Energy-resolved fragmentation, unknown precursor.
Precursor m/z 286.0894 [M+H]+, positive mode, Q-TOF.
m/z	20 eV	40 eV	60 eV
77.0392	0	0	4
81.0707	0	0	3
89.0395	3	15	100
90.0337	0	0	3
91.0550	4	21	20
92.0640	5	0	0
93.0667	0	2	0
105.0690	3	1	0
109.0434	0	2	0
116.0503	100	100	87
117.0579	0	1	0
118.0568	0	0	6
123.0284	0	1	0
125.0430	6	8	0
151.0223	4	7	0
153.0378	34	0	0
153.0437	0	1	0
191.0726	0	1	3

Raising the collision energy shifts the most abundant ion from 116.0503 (C8H6N+) to 89.0395 (C7H5+).
{"fragments": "153.0378 C8H9OS+, 116.0503 C8H6N+, 91.0550 C7H7+, 89.0395 C7H5+", "formula": "C16H15NO2S", "smiles": "Cc1ccc(C)c(S(=O)(=O)Cc2ccc(C#N)cc2)c1"}
